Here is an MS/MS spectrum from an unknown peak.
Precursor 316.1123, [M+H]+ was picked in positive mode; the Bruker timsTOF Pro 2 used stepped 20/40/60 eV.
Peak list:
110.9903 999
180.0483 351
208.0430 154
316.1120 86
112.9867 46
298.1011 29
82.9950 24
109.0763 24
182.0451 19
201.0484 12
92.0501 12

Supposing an [M+H]+ ion, M works out to 316.1123 - 1.0073 = 315.1050 Da.
formula_candidates=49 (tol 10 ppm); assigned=C16H17N3O2S; error=+2.8 ppm; rdbe=10
Annotated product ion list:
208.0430 C10H10NO2S+, loss of C6H8N2
180.0483 C9H10NOS+, loss of C7H8N2O
110.9903 C5H3OS+, loss of C11H15N3O
For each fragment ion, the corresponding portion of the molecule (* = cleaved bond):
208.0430 *C(=O)C1CCCN1C(=O)c1cccs1
180.0483 *C1CCCN1C(=O)c1cccs1
110.9903 *C(=O)c1cccs1
These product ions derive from c1c(C)ccnc1NC(=O)C1CCCN1C(=O)c1cccs1, molecular formula C16H17N3O2S.
